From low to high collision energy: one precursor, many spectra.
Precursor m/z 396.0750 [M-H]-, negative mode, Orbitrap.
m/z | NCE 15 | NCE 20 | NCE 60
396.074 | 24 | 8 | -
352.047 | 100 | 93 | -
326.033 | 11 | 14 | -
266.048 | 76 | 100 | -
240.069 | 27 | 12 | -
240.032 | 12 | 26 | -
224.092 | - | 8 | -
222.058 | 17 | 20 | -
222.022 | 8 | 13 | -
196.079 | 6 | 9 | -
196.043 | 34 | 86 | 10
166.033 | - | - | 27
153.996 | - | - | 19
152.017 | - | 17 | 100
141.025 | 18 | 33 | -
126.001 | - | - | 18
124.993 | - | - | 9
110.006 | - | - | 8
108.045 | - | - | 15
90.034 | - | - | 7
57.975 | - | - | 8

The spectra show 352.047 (C15H14NO7S-) as the strongest signal at low energy, with 152.017 (C7H6NOS-) taking its place at high energy.
FRAGMENTS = 352.047 C15H14NO7S-, 326.033 C13H12NO7S-, 266.048 C12H12NO4S-, 240.069 C11H14NO3S-, 240.032 C10H10NO4S-, 222.058 C11H12NO2S-, 222.022 C10H8NO3S-, 196.043 C9H10NO2S-
FORMULA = C17H19NO8S
CLASS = Amino acids, peptides, and analogues
SMILES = Cc1oc(=O)oc1COC(=O)C1=C(C2CCCO2)SC2C(C(C)O)C(=O)N12
NAME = Faropenem daloxate
